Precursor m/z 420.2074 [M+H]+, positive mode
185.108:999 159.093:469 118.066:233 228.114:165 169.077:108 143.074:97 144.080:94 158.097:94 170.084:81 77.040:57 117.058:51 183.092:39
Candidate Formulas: C17H36ClF2N3S2 (-1.4 ppm), C20H29N5O3S (+2.4 ppm), C21H22FN9 (+4.5 ppm), C13H29F3N7O3P (-4.9 ppm), C17H25N9O4 (-6.7 ppm); 106 CHNOPSFCl formulas within 10 ppm
Formula: C20H29N5O3S
Smiles: CCS(=O)(=O)N1CCC(NC(=O)NC(C)c2cnn(-c3ccccc3)c2C)CC1
Instrument: Bruker timsTOF Pro 2
Collision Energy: 60 eV
Ccs: 193.9
